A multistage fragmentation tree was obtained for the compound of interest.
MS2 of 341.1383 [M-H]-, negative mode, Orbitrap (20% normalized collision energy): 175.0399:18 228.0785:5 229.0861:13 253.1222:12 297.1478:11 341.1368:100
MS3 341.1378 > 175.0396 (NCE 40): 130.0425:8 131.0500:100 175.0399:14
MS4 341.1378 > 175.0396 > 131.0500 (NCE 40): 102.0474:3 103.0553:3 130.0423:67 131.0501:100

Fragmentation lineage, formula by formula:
C20H21O5- -(C10H14O2)-> C10H7O3- -(CO2)-> C9H7O-
Deduce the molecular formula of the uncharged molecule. C20H22O5
Q: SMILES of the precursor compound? C=CC(C)(CC1CC(C)C(=O)O1)c1c(O)c2c(C)cccc2oc1=O
